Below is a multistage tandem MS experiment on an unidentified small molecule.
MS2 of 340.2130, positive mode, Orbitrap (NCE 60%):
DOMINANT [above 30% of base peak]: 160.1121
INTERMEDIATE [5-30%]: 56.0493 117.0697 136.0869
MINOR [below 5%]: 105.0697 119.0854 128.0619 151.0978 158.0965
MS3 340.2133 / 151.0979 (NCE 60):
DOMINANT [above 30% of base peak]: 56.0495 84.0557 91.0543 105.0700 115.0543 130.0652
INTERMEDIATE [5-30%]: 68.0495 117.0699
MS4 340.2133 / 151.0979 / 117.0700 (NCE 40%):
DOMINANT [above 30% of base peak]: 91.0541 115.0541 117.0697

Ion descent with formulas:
C19H26N5O+, minus C12H15NO gives C7H11N4+
adduct	[M+H]+
formula	C19H25N5O
smiles	Cc1nc2n(n1)CCCC2NC(=O)C(C)N1CCc2ccccc2C1
